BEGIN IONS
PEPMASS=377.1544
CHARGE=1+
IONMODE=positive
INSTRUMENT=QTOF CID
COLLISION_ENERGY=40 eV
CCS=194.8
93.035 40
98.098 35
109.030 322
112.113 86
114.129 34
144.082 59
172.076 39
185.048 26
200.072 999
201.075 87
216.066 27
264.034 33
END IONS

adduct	[M+H]+
formula	C19H24N2O4S
smiles	C1C(C)CN(S(=O)(=O)c2ccc(NC(=O)c3occc3C)cc2)CC1C
